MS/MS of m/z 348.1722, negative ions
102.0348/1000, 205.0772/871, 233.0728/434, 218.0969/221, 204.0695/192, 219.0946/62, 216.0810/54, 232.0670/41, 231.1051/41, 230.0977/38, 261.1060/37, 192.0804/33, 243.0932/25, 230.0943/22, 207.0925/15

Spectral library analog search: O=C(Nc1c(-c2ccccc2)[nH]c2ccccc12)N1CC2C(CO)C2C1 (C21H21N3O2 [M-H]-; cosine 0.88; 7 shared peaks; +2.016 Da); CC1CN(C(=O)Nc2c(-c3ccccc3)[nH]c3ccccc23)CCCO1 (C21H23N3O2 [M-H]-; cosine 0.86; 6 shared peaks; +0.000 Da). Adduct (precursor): [M-H]-. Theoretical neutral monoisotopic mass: 349.1790. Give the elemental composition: C21H23N3O2. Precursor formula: C21H22N3O2-. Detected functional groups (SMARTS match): amide, benzene ring, indole, piperidine. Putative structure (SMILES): CON1CCC(C(=O)Nc2c(-c3ccccc3)[nH]c3ccccc23)CC1. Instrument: Bruker timsTOF Pro 2. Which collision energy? 60 eV. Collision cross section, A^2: 185.7.
